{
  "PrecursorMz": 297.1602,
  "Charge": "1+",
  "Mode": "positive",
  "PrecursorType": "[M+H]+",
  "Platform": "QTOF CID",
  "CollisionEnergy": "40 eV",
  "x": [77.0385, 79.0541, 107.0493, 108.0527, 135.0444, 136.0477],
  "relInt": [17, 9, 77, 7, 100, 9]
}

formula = C18H20N2O2
smiles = c1c(C)cc(C(=O)N2CCN(c3ccccc3)CC2)cc1O
name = 3-methyl-5-(4-phenylpiperazine-1-carbonyl)phenol
